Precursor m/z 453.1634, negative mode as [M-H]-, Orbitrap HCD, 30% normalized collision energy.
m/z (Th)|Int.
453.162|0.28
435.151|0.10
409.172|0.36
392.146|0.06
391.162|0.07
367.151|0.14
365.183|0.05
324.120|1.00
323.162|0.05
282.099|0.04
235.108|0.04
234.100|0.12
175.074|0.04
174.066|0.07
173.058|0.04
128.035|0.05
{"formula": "C20H22N8O5", "smiles": "CN(Cc1cnc2nc(N)nc(N)c2n1)c1ccc(C(=O)NC(CCC(=O)O)C(=O)O)cc1", "name": "methotrexate"}
